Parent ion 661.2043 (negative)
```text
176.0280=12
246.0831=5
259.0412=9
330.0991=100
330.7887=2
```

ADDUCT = [2M-H]-
NEUTRAL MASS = 331.1056
FORMULA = C13H13F4N5O
INSTRUMENT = Bruker timsTOF Pro 2
COLLISION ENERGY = stepped 20/40/60 eV
CCS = 235.2
